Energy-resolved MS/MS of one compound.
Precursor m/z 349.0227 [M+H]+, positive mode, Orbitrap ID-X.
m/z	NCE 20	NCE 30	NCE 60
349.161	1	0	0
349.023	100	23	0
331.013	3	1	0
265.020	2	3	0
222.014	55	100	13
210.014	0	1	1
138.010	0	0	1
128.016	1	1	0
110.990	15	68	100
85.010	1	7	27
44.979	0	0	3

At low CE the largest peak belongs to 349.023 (C16H14ClN2OS2+); by high CE, 110.990 (C5H3OS+) is largest.
Which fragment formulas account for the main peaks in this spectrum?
222.014 C11H9ClNS+, 110.990 C5H3OS+, 85.010 C4H5S+
Anyone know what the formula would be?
C16H13ClN2OS2
Identify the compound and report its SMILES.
s1cccc1C(=O)NCCc1csc(-c2ccc(Cl)cc2)n1
